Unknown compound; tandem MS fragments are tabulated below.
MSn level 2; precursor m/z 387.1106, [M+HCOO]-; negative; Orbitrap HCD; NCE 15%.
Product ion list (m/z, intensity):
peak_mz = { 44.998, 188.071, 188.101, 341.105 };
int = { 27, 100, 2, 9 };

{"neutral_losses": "CH2O2 (formic acid from the adduct) to 341.105", "formula": "C19H19ClN2O2", "groups": "amide, lactam, benzene ring, aryl chloride", "smiles": "Cc1c(Cl)cccc1N1CC(C(=O)NCc2ccccc2)CC1=O"}
